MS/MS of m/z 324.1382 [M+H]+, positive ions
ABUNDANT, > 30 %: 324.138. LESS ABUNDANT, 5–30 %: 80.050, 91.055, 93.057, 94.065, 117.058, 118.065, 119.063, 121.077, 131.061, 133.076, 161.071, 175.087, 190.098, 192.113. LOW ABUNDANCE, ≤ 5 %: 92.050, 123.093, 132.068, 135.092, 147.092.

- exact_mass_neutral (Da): 323.1304
- Formulas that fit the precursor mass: C15H18F5NO (+0.2 ppm), C15H21N3O3S (+1.7 ppm), C13H26NO4PS (-3.4 ppm), C18H17F4N (+3.7 ppm), C12H23Cl2N5O (+9.2 ppm); 41 CHNOPSFCl formulas within 10 ppm
- State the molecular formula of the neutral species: C15H21N3O3S
- Identify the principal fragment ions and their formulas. 192.113 C10H14N3O+, 190.098 C10H12N3O+, 175.087 C10H11N2O+, 133.076 C8H9N2+, 131.061 C8H7N2+, 121.077 C7H9N2+, 118.065 C8H8N+, 117.058 C8H7N+
- Substructures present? lactam, sulfonamide, pyridine
- Structure, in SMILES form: C(CS(=O)(=O)NC1CC(=O)N(C)C1c1cccnc1)C1CC1
- MS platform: Bruker timsTOF Pro 2
- CE: stepped 20/40/60 eV
- Collision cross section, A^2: 180.2
